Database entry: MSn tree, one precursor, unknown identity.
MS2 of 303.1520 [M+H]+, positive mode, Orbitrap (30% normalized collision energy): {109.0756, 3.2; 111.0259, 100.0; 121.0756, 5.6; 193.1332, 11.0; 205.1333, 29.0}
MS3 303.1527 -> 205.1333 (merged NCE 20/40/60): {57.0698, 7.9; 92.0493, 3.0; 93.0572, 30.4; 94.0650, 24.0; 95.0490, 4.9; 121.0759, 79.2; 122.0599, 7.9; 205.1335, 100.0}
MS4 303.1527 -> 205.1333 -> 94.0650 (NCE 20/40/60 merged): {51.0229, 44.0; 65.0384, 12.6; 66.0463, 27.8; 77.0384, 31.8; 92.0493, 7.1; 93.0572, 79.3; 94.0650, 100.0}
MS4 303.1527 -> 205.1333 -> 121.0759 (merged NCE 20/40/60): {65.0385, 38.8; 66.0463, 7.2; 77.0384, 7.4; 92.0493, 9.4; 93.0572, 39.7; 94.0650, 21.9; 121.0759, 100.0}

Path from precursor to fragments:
C17H23N2OS+ -(C5H6S)-> C12H17N2O+ -(C6H9NO)-> C6H8N+
C17H23N2OS+ -(C5H6S)-> C12H17N2O+ -(C5H8O)-> C7H9N2+
Proposed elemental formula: C17H22N2OS. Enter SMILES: CCCCC(=O)Nc1ccc(NCc2ccc(C)s2)cc1.
